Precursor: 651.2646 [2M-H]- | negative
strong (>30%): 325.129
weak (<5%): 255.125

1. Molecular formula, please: C15H17F3N4O
2. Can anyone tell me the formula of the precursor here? C30H33F6N8O2-
3. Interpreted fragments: 255.125 C14H15N4O-
4. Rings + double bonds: 8
5. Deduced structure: [nH]1cnc2cc(C(=O)N3CCN(C(C)C(F)(F)F)CC3)ccc12
6. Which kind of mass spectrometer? Bruker timsTOF Pro 2
7. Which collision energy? stepped 20/40/60 eV
8. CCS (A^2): 236.8
